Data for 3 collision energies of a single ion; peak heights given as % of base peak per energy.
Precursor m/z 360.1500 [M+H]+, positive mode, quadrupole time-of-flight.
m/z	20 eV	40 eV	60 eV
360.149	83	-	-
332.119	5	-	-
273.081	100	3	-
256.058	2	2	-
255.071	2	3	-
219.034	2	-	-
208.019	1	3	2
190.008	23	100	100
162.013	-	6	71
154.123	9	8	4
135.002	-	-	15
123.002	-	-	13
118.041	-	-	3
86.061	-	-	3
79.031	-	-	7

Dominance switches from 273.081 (C13H13N4OS+) to 190.008 (C8H4N3OS+) across the collision energy range.
Neutral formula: C17H21N5O2S
Propose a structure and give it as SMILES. O=C(c1csc(-c2cnccn2)n1)N1CCC(N2CCOCC2)C1C
